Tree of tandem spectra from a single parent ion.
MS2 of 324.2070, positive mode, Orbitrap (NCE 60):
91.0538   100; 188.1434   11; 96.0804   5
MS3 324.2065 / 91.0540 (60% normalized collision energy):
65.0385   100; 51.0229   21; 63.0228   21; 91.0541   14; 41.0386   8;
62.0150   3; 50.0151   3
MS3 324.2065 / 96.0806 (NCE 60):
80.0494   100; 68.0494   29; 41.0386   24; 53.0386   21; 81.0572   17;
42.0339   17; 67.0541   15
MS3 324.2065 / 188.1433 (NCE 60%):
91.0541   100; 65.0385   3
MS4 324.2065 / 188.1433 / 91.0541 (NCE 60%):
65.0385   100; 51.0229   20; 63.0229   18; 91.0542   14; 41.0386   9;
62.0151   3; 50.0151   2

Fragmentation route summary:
C20H26N3O+, minus C13H19N3O gives C7H7+
C20H26N3O+, minus C14H16N2O gives C6H10N+
C20H26N3O+, minus C7H8N2O gives C13H18N+, minus C6H11N gives C7H7+
ADDUCT	[M+H]+
FORMULA	C20H25N3O
SMILES	O=c1ccc(C2CC2)nn1CC1CCN(Cc2ccccc2)CC1
